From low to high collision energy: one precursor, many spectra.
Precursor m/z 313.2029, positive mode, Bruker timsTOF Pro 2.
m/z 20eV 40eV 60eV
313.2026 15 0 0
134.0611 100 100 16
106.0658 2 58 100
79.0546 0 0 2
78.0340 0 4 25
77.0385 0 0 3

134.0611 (C8H8NO+) is most intense at low collision energy but is overtaken by 106.0658 (C7H8N+) at high collision energy.
1. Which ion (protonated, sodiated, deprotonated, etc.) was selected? [M+H]+
2. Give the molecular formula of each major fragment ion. 134.0611 C8H8NO+, 106.0658 C7H8N+, 78.0340 C5H4N+
3. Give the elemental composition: C18H24N4O
4. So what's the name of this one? 1-{2-tert-butyl-4H,5H,6H,7H-pyrazolo[1,5-a]pyrazin-5-yl}-3-(pyridin-2-yl)propan-1-one
5. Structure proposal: CC(C)(C)c1cc2n(n1)CCN(C(=O)CCc1ccccn1)C2
